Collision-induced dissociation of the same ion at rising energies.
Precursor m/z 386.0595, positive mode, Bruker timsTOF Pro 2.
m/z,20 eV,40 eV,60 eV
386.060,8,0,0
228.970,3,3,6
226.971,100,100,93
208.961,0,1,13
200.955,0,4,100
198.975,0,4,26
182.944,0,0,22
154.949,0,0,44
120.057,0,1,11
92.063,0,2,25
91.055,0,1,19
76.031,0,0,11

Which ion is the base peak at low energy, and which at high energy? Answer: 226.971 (C9H8BrO2+) and 200.955 (C7H6BrO2+), respectively.
Adduct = [M+H]+
Fragments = 226.971 C9H8BrO2+, 208.961 C9H6BrO+, 200.955 C7H6BrO2+, 198.975 C8H8BrO+, 182.944 C7H4BrO+, 154.949 C6H4Br+, 120.057 C8H8O+, 92.063 C7H8+
Formula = C16H20BrNO5
Smiles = O=C(O)CC1(NCc2cc3c(cc2Br)OCCO3)CCOCC1
